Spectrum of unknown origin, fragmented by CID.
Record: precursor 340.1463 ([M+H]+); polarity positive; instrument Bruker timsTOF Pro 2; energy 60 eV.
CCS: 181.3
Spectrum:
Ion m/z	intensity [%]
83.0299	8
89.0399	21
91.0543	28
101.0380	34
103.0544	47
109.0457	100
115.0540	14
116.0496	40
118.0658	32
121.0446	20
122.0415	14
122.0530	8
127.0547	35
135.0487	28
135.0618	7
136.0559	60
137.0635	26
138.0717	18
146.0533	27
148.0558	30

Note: [M+H]+ assumed; M = 340.1463 - 1.0073 = 339.1390 Da.
Exam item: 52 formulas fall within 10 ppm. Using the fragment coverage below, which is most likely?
C12H18FN9S +0.1 ppm, 100%
C16H19F2N3O3 -1.3 ppm, 100%
C19H18FN3O2 +2.1 ppm, 100%
C14H19ClFN7 +4.6 ppm, 100%
C12H15F2N9O +6.7 ppm, 100%
Fragment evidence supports C19H18FN3O2 and C12H18FN9S equally; accepted formula C19H18FN3O2 at +2.1 ppm with RDBE 12.
Observed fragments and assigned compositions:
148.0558 C9H7FN+, loss of C10H12N2O2
136.0559 C8H7FN+, loss of C11H12N2O2
127.0547 C10H7+, loss of C9H12FN3O2
116.0496 C8H6N+, loss of C11H13FN2O2
109.0457 C7H6F+, loss of C12H13N3O2; fluorobenzyl
103.0544 C8H7+, loss of C11H12FN3O2
101.0380 C8H5+, loss of C11H14FN3O2
Compound: N#Cc1cccc(CNC(=O)N2CCOC(c3cccc(F)c3)C2)c1; Formula: C19H18FN3O2
